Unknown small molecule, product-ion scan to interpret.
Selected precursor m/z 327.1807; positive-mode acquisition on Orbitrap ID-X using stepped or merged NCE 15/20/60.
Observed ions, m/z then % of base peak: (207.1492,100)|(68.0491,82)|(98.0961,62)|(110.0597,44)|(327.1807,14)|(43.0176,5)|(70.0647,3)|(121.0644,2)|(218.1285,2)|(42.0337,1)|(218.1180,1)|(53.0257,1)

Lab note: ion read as [M+H]+, so M = 327.1807 - 1.0073 = 326.1734 Da.
Tolerance 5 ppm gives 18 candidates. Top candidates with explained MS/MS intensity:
C11H19FN10O +2.1 ppm, 100%
C18H22N4O2 -2.6 ppm, 100%
C9H24FN8O2P -3.0 ppm, 99%
Fragment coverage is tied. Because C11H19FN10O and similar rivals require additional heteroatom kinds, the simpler C18H22N4O2 is chosen (-2.6 ppm; RDBE 10).
Breaking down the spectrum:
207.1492 C12H19N2O+, loss of C6H4N2O
110.0597 C6H8NO+, loss of C12H15N3O
98.0961 C6H12N+, loss of C12H11N3O2
68.0491 C4H6N+, loss of C14H17N3O2
43.0176 C2H3O+, loss of C16H20N4O
Matched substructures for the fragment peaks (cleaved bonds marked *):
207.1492 *CC1CCN(Cc2c(C)noc2C)CC1
110.0597 *Cc1c(C)noc1C
Spectrum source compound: Cc1noc(C)c1CN1CCC(COc2cc(C#N)ccn2)CC1, C18H22N4O2.
